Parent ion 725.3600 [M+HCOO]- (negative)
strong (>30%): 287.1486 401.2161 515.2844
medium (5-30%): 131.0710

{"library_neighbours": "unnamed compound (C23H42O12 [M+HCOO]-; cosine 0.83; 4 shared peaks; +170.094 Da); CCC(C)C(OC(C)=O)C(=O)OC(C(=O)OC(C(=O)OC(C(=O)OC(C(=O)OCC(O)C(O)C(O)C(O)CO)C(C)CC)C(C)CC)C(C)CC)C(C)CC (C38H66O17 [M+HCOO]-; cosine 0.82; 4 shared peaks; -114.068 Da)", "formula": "C32H56O15", "fragments": "515.2844 C26H43O10-; 401.2161 C20H33O8-; 131.0710 C6H11O3-", "class": "Organic acids and derivatives > Peptidomimetics > Depsipeptides", "smiles": "CCC(C)C(OC(C)=O)C(=O)OC(C(=O)OC(C(=O)OC(C(=O)OCC(O)C(O)C(O)C(O)CO)C(C)CC)C(C)CC)C(C)CC", "instrument": "Orbitrap ID-X", "collision_energy": "15% (normalized)"}
